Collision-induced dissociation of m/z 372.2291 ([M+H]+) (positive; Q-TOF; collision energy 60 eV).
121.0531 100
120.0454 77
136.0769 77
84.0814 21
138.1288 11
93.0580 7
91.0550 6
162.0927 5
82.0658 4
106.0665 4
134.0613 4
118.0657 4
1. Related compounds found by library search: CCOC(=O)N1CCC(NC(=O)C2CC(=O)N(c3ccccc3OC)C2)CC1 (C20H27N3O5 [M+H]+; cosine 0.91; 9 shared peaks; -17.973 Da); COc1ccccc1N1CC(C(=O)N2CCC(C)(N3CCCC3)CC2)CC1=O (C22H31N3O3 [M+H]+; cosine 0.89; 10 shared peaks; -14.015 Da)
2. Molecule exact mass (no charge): 371.2209
3. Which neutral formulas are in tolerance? C20H34ClNO3 (-2.4 ppm), C21H29N3O3 (+2.5 ppm), C18H30F5NO (-7.9 ppm); 42 CHNOPSFCl formulas within 10 ppm
4. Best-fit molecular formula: C21H29N3O3
5. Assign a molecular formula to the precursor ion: C21H30N3O3+
6. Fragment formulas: 162.0927 C10H12NO+, 138.1288 C9H16N+, 136.0769 C8H10NO+, 121.0531 C7H7NO+, 120.0454 C7H6NO+, 93.0580 C6H7N+, 91.0550 C7H7+, 84.0814 C5H10N+
7. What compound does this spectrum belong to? N-[1-(cyclopropylmethyl)piperidin-4-yl]-1-(2-methoxyphenyl)-5-oxopyrrolidine-3-carboxamide
8. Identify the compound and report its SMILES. COc1ccccc1N1CC(C(=O)NC2CCN(CC3CC3)CC2)CC1=O
